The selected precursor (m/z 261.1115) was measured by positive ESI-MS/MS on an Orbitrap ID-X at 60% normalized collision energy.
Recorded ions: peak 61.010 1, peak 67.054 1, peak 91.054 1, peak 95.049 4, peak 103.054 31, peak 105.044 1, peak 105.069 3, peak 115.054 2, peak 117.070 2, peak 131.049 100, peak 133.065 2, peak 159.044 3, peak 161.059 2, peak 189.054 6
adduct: [M+H]+
neutral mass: 260.1049
fragments: 189.054 C11H9O3+, 131.049 C9H7O+, 103.054 C8H7+
formula: C15H16O4
rdbe: 8
class: Phenylpropanoids and polyketides > Coumarins and derivatives
np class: Shikimates and Phenylpropanoids; Coumarins; Simple coumarins
name: Isomeranzin
smiles: COc1ccc2ccc(=O)oc2c1CC(=O)C(C)C
reported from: Murraya paniculata, Triphasia trifolia and 3 more
